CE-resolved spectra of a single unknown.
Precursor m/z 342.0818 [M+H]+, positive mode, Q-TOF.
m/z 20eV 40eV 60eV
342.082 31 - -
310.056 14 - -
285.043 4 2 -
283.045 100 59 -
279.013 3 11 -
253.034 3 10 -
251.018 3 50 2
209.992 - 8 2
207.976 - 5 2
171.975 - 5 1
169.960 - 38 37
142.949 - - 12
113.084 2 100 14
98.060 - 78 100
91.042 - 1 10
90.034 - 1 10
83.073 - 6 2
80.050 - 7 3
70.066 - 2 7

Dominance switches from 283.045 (C12H16BrN2O+) to 98.060 (C5H8NO+) across the collision energy range.
For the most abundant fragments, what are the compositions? 310.056 C13H17BrN3O+, 283.045 C12H16BrN2O+, 279.013 C12H12BrN2O+, 251.018 C11H12BrN2+, 169.960 C6H5BrN+, 113.084 C6H11NO+, 98.060 C5H8NO+, 91.042 C6H5N+
Molecular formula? C14H20BrN3O2
What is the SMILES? CNC(=O)C1(COC)CCCN1Cc1ccc(Br)cn1
Best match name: 1-[(5-bromopyridin-2-yl)methyl]-2-(methoxymethyl)-N-methylpyrrolidine-2-carboxamide
